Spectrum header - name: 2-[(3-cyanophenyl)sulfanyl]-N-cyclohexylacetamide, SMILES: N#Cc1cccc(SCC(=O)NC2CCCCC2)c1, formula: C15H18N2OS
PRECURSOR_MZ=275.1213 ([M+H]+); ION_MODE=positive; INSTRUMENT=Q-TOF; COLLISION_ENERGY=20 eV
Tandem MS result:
[83.086,0.24] C6H11+
[100.113,0.09] C6H14N+
[148.022,0.42] C8H6NS+
[150.019,0.03]
[193.044,1.00] C9H9N2OS+
[275.122,0.57] C15H19N2OS+
CCS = 168.3
